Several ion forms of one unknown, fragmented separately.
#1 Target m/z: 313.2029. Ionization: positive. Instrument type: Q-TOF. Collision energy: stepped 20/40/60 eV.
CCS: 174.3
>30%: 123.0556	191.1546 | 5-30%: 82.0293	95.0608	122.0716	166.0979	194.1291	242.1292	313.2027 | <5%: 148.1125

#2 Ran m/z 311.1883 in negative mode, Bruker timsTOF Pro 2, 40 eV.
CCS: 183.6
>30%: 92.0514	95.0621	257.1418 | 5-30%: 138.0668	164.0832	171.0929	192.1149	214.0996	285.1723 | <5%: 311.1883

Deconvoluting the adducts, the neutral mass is 312.1956 from 313.2029 as [M+H]+, 312.1956 from 311.1883 as [M-H]-.
Formula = C18H24N4O
Fragments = from the [M+H]+ precursor, 191.1546 C12H19N2+, 166.0979 C8H12N3O+, 123.0556 C6H7N2O+, 95.0608 C5H7N2+, 82.0293 C4H4NO+
Smiles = CCC1CN(c2ccccc2)CCN1C(=O)c1nc(C)[nH]c1C
